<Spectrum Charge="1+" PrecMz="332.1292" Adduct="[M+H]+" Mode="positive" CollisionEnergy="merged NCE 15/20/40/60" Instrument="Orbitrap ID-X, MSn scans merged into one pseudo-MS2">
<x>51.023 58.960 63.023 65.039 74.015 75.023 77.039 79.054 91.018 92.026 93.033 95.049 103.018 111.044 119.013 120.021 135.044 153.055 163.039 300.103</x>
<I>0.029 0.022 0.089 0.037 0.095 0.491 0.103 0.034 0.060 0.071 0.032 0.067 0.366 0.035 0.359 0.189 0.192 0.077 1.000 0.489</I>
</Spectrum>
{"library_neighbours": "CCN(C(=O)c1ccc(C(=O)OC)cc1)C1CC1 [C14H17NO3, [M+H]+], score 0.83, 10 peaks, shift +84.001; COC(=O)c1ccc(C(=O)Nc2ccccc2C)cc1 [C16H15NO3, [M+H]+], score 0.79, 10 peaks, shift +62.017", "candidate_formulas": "C18H18FNO4 (-0.2 ppm), C11H26NO6PS (+0.2 ppm), C10H20ClF2N5O3 (-1.1 ppm), C12H24Cl2FN3O2 (-3.1 ppm), C11H15F2N7O3 (+4.5 ppm); 31 CHNOPSFCl formulas within 5 ppm", "formula": "C18H18FNO4", "fragments": "300.103 C17H15FNO3+; 163.039 C9H7O3+; 75.023 C6H3+", "rdbe": "10", "smiles": "COC(=O)c1ccc(C(=O)NCC(OC)c2cccc(F)c2)cc1"}
